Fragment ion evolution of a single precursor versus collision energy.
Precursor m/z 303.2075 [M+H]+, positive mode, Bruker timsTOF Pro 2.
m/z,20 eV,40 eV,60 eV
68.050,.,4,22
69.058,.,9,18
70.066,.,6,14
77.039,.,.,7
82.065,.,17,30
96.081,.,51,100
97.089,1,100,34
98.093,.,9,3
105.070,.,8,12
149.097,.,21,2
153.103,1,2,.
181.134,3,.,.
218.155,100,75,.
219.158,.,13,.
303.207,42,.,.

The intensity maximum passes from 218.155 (C14H20NO+) at low energy to 96.081 (C6H10N+) at high energy.
Provide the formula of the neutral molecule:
C18H26N2O2
2D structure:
Cc1cccc(C)c1OCCN1CCCC1C(=O)NC1CC1
